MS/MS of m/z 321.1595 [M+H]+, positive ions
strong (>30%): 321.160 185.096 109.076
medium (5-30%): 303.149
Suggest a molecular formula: C20H20N2O2. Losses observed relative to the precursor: H2O (water) to 303.149. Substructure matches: amide, methoxy, benzene ring, pyridine. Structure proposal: COc1ccc2cc(C(C)C(=O)NCc3ccccn3)ccc2c1. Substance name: 2-(6-methoxy-2-naphthyl)-N-(2-pyridinylmethyl)propanamide. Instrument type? Orbitrap ID-X. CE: 20% (normalized).
